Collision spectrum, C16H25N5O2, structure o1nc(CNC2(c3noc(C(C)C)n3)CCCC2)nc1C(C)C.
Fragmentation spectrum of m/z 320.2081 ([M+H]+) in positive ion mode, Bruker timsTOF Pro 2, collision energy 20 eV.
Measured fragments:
96.081 5 C6H10N+
109.076 4 C6H9N2+
121.076 4 C7H9N2+
138.103 15 C7H12N3+
142.098 7 C6H12N3O+
179.118 11 C10H15N2O+
208.145 100 C11H18N3O+
302.198 2 C16H24N5O+
320.208 3 C16H26N5O2+
